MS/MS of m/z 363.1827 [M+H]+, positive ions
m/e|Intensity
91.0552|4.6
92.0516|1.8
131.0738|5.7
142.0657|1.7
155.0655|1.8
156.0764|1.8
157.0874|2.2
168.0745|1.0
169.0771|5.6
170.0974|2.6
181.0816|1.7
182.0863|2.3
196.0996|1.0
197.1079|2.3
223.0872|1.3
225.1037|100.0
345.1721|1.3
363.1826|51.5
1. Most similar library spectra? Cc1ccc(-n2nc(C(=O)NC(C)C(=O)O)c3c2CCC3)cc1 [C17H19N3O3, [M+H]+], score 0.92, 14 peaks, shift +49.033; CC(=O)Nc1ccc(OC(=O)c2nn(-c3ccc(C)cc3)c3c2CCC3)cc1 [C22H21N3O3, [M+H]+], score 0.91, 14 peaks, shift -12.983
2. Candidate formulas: C21H22N4O2 (+3.2 ppm), C18H26N4O2S (-6.1 ppm), C11H26N10S2 (-8.0 ppm), C15H27FN4O3S (-9.3 ppm); 64 CHNOPSFCl formulas within 10 ppm
3. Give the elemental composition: C21H22N4O2
4. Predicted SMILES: c12c(c(C(=O)Nc3nc(C)ccc3OC)nn1-c1ccc(C)cc1)CCC2
5. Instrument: Bruker timsTOF Pro 2
6. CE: stepped 20/40/60 eV
7. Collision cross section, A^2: 193.8
